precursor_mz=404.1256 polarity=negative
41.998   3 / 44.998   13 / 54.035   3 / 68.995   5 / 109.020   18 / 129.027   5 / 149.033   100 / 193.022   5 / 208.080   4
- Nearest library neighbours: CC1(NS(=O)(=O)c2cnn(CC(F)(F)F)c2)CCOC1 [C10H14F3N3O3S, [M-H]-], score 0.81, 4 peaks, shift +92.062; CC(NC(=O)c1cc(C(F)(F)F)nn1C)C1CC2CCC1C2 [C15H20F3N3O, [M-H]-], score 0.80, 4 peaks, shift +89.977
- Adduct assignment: [M+HCOO]-
- Elemental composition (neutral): C16H20F3N3OS
- Major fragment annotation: 149.033 C5H4F3N2-; 129.027 C5H3F2N2-; 109.020 C5H2FN2-; 68.995 CF3-; 41.998 CNO-
- Characteristic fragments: 41.998 = cyanate
- Compound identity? Penthiopyrad
- Assigned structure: c1cc(NC(=O)c2cn(C)nc2C(F)(F)F)c(C(C)CC(C)C)s1
- Instrument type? Orbitrap ID-X
- Collision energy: 60% (normalized)
